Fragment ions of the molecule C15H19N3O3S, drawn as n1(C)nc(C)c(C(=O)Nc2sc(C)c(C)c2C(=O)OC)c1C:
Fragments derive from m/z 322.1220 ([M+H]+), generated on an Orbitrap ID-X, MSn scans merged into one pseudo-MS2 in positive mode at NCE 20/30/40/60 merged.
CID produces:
53.0386 7
58.9950 5
65.0385 13
80.0494 7 C5H6N+
97.0105 10
109.0105 4 C6H5S+
124.0214 7 C6H6NS+
137.0708 29 C7H9N2O+
152.0163 13 C7H6NOS+
180.0113 100 C8H6NO2S+
290.0959 59 C14H16N3O2S+
322.1215 9 C15H20N3O3S+
